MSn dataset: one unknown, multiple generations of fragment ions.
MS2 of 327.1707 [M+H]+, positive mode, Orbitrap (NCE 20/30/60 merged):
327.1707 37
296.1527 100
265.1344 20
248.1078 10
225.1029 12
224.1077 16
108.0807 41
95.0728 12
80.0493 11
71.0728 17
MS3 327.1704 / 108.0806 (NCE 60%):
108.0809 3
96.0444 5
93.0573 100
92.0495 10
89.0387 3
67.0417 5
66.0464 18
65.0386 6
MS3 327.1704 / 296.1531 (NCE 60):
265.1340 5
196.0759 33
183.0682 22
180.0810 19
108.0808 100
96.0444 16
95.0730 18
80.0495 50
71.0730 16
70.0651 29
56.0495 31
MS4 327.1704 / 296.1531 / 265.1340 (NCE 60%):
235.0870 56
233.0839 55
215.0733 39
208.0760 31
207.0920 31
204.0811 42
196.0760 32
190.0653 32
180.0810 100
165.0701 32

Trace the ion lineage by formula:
C19H23N2O3+, minus C12H13NO3 gives C7H10N+
C19H23N2O3+, minus CH3O gives C18H20N2O2+, minus CH3O gives C17H17N2O+
What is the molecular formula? C19H22N2O3. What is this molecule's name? Humantenmine. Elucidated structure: CCC1=NC2CC3(C(=O)N(OC)c4ccccc43)C3CC1C2CO3. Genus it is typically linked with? Gelsemium.
